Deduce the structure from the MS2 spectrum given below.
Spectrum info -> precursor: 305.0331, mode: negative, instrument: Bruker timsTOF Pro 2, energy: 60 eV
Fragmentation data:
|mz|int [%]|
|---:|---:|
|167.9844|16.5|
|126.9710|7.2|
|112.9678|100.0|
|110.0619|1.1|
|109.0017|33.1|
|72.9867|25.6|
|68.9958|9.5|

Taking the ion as [M-H]-, the neutral mass is 305.0331 + 1.0073 = 306.0404 Da.
A 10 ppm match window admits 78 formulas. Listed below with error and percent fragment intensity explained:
C10H9F3N4O2S +1.8 ppm, 100%
C7H10F4N4O3S -2.0 ppm, 100%
C9H11ClF4N2O3 +3.1 ppm, 100%
C8H14F3N2O3PS -3.6 ppm, 100%
C8H11F4N2O4P +3.7 ppm, 100%
No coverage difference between C10H9F3N4O2S and C7H10F4N4O3S was observed; formula = C10H9F3N4O2S (+1.8 ppm, RDBE 7).
Explaining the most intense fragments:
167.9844 C3HF3N3S-, loss of C7H7NO2
68.9958 CF3-, loss of C9H8N4O2S
For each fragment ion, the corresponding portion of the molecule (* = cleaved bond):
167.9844 *Nc1nnc(C(F)(F)F)s1
68.9958 *C(F)(F)F
Correct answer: CC(NC(=O)Nc1nnc(C(F)(F)F)s1)c1ccco1 with formula C10H9F3N4O2S
